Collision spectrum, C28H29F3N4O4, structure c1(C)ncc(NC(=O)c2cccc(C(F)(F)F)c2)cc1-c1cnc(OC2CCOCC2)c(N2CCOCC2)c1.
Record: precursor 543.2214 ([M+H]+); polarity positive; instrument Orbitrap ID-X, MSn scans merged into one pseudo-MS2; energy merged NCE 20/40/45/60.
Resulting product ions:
faint (<5%):
173.0712 [C10H9N2O+],215.0932,145.0260 [C7H4F3+],88.0757 [C4H10NO+],155.0604,174.0790 [C10H10N2O+],202.0978
moderate (5-30%):
288.1349,317.0901,146.0601 [C9H8NO+],401.1229 [C20H16F3N4O2+],155.0303 [C8H5F2O+],230.0929
intense (>30%):
459.1642 [C23H22F3N4O3+],173.0211 [C8H4F3O+],543.2218 [C28H30F3N4O4+]
